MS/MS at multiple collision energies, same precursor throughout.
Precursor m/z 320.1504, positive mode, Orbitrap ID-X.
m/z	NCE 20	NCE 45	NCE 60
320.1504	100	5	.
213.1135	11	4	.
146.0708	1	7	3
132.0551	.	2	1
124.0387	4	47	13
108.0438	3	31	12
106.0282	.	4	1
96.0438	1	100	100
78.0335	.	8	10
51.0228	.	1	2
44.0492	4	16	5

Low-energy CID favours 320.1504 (C18H18N5O+), whereas high-energy CID favours 96.0438 (C5H6NO+).
Adduct	[M+H]+
Formula	C18H17N5O
Smiles	N#Cc1ccc(N2CC3CN(C(=O)c4ccccn4)CC3C2)nc1
